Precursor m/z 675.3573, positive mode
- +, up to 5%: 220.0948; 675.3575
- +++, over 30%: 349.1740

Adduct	[2M+Na]+
Formula	C16H26N2O5
Fragments	349.1740 C16H26N2NaO5+
Smiles	CC1CC(C(=O)N(C)CC(=O)N2CCCC(C(=O)O)C2)CCO1
Name	1-{2-[N-methyl-1-(2-methyloxan-4-yl)formamido]acetyl}piperidine-3-carboxylic acid
Instrument	Bruker timsTOF Pro 2
Collision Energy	20/40/60 eV combined
Ccs	238.9
